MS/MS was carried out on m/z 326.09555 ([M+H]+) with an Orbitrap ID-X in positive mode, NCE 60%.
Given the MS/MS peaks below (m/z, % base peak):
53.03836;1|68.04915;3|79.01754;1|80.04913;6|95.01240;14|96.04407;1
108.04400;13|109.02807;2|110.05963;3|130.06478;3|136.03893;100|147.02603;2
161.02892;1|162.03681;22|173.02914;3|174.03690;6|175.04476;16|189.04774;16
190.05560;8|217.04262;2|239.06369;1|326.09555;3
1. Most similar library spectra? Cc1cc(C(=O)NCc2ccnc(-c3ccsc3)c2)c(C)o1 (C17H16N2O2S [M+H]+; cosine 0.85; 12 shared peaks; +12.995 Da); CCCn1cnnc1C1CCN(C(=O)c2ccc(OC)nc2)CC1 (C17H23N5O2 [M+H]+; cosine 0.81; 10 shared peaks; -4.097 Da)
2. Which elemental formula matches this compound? C17H15N3O2S
3. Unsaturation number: 12
4. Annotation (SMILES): COc1ccc(C(=O)NCc2ccnc(-c3cccs3)c2)cn1
